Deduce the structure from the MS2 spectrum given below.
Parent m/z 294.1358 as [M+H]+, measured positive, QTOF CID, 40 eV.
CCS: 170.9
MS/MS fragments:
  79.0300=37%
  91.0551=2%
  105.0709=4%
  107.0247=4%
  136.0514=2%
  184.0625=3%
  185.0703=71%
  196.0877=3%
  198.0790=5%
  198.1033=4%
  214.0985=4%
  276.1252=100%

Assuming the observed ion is [M+H]+, M is 294.1358 - 1.0073 = 293.1285 Da.
The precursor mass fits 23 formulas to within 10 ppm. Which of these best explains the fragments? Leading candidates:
C13H16FN5O2 -1.0 ppm, 95%
C14H20N3O2P -2.7 ppm, 99%
C16H15N5O +2.9 ppm, 100%
C8H19N7O3S +5.2 ppm, 98%
C15H19NO5 +7.5 ppm, 81%
Going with C16H15N5O here - most fragments fit it, +2.9 ppm off, RDBE 12.
So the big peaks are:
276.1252 C16H14N5+, loss of water (H2O)
214.0985 C12H12N3O+, loss of C4H4N2
198.1033 C12H12N3+, loss of C4H4N2O
198.0790 C10H8N5+, loss of C6H8O
196.0877 C12H10N3+, loss of C4H6N2O
184.0625 C9H6N5+, loss of C7H10O
107.0247 C5H3N2O+, loss of C11H13N3
105.0709 C8H9+, loss of C8H7N5O
79.0300 C4H3N2+, loss of C12H13N3O
Which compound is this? N-[3-(2-phenylethyl)-1H-pyrazol-5-yl]pyrazine-2-carboxamide, C16H15N5O, SMILES O=C(Nc1cc(CCc2ccccc2)n[nH]1)c1cnccn1.
